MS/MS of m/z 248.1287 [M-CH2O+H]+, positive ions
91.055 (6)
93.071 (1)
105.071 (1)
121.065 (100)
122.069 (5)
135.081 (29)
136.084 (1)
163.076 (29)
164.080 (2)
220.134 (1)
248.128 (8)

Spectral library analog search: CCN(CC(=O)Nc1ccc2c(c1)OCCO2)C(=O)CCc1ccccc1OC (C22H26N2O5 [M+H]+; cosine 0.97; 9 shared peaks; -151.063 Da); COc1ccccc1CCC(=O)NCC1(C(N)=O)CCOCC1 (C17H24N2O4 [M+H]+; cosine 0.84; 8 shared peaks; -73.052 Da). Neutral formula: C15H19NO4. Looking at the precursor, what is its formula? C14H18NO3+. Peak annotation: 163.076 C10H11O2+; 135.081 C9H11O+; 121.065 C8H9O+; 91.055 C7H7+. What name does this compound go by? 2-{[2-(4-methylphenyl)oxan-3-yl]formamido}acetic acid. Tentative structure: Cc1ccc(C2OCCCC2C(=O)NCC(=O)O)cc1. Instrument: Bruker timsTOF Pro 2. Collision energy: 20 eV. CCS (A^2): 150.2.
